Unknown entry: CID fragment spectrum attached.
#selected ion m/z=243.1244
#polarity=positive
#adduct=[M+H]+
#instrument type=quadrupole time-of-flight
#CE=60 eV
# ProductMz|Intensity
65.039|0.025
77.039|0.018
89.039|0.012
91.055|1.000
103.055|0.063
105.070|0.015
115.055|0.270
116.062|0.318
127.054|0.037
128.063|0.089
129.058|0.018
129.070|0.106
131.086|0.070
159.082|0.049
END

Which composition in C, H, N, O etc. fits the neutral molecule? C13H14N4O
Deduced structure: C1CCc2ccc(C(=O)Nc3nnc[nH]3)cc2C1
